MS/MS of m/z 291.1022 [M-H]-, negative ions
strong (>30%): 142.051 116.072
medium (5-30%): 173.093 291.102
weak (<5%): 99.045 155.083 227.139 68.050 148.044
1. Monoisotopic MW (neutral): 292.1093
2. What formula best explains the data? C11H20N2O5S
3. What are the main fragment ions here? 173.093 C7H13N2O3-, 142.051 C6H8NO3-, 116.072 C5H10NO2-, 99.045 C5H7O2-
4. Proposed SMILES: C(C)(C)C(NC(=O)N(C)C1CCS(=O)(=O)C1)C(=O)O
5. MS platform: Bruker timsTOF Pro 2
6. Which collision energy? 20/40/60 eV combined
7. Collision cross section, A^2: 183.6
